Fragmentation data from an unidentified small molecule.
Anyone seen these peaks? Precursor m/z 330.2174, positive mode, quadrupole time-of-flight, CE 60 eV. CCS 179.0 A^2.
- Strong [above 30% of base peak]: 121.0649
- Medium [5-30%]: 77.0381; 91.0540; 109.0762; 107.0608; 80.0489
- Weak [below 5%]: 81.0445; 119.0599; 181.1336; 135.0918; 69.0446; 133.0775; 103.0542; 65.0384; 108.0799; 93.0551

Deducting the [M+H]+ adduct from the precursor gives 330.2174 - 1.0073 = 329.2101 Da.
18 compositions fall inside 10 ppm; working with C19H27N3O2 (-0.6 ppm; RDBE 8).
Assign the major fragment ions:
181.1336 C10H17N2O+, loss of C9H11NO
121.0649 C8H9O+, loss of C11H19N3O
119.0599 C7H7N2+, loss of C12H21NO2
109.0762 C6H9N2+, loss of C13H19NO2
107.0608 C6H7N2+, loss of C13H21NO2
91.0540 C7H7+, loss of C12H21N3O2; benzyl/tropylium
81.0445 C4H5N2+, loss of C15H23NO2
80.0489 C5H6N+, loss of C14H22N2O2
77.0381 C6H5+, loss of C13H23N3O2; phenyl
Give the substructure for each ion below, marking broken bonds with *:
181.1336 *C1CCCOC1c1cnn(CC)c1
121.0649 *Cc1cccc(CO)c1
109.0762 *C(*)c1cnn(CC)c1
107.0608 *C(*)c1cnn(CC)c1
Verdict: CCn1cc(C2OCCCC2CNCc2cccc(CO)c2)cn1 (formula C19H27N3O2).
